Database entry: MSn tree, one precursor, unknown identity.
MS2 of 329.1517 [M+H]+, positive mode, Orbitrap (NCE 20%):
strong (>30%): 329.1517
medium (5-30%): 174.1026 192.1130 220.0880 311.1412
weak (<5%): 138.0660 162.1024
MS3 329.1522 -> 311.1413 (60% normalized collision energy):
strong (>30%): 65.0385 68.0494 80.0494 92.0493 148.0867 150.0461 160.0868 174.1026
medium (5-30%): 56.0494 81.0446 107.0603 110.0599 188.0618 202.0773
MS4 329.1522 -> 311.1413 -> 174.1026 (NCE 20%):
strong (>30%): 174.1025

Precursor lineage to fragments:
C16H18FN6O+ -(H2O)-> C16H16FN6+ -(C6H4FN3)-> C10H12N3+
{"formula": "C16H17FN6O", "name": "6-({[(2R,5S)-5-(3-cyclopropyl-1H-1,2,4-triazol-5-yl)oxolan-2-yl]methyl}amino)-5-fluoropyridine-3-carbonitrile", "smiles": "n1[nH]c(C2CCC(CNc3ncc(C#N)cc3F)O2)nc1C1CC1"}
